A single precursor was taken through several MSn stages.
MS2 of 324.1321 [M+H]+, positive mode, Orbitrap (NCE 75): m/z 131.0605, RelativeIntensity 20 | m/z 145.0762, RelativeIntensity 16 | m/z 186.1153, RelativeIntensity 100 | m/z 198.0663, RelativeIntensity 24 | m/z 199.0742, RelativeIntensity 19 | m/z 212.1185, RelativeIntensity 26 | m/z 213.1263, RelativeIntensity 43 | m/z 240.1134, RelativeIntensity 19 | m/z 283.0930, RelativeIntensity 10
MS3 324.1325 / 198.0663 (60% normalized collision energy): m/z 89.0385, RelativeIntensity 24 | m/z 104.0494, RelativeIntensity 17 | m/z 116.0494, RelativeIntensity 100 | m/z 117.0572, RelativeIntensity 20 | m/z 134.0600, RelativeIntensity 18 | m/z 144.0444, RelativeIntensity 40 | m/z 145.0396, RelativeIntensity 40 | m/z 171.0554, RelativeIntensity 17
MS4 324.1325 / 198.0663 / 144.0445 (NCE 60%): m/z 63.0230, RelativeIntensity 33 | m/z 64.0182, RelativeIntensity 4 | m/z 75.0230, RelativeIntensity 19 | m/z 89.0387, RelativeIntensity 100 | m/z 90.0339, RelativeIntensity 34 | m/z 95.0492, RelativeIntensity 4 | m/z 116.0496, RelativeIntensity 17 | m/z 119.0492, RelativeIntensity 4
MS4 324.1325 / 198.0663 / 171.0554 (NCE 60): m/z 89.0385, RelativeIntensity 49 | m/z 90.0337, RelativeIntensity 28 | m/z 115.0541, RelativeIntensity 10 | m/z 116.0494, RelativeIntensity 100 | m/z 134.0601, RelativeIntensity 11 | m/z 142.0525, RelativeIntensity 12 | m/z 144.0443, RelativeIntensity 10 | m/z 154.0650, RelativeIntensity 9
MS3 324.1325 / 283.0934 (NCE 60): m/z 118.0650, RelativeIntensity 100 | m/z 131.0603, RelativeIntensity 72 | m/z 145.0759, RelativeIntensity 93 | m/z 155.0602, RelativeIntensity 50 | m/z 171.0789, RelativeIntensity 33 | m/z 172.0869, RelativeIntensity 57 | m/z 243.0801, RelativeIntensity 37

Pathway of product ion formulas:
C16H17F3N3O+, minus C5H9F3 gives C11H8N3O+, minus C2H2N2 gives C9H6NO+
C16H17F3N3O+, minus C5H9F3 gives C11H8N3O+, minus CHN gives C10H7N2O+
C16H17F3N3O+, minus C3H5 gives C13H12F3N3O+
1. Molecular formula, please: C16H16F3N3O
2. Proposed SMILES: C1CCc2nc(-c3cccc(NC(=O)CC(F)(F)F)c3)cn2C1
